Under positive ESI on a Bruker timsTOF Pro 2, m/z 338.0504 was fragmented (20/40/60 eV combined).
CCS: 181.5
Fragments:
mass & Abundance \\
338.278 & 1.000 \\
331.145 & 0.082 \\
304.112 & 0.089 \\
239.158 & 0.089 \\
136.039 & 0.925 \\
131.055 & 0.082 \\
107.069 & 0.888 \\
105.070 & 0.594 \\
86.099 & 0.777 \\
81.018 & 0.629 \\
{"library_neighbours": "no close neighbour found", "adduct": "[M+H-NH3]+", "formula": "C14H19BrN4O2", "smiles": "NC(=O)NC(=O)CCN1CCN(c2cccc(Br)c2)CC1"}
